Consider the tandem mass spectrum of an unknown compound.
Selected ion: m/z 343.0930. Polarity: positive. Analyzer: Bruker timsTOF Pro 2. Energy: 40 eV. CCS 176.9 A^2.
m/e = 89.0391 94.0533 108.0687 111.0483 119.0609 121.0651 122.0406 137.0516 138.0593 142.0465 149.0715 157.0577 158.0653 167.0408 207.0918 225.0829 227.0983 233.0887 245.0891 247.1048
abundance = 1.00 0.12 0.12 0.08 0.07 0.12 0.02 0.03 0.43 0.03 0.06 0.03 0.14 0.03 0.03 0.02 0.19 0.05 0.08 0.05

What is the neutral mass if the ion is [M+H]+? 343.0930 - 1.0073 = 342.0857 Da.
formula_candidates=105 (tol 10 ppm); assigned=C15H16F2N2O3S; error=+2.2 ppm; rdbe=8
Reading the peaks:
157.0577 C7H7F2N2+, loss of C8H10O3S
121.0651 C8H9O+, loss of C7H8F2N2O2S
119.0609 C7H7N2+, loss of C8H10F2O3S
89.0391 C7H5+, loss of C8H12F2N2O3S
The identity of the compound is COCc1ccc(S(=O)(=O)Nc2cccc(C(C)(F)F)n2)cc1, formula C15H16F2N2O3S.
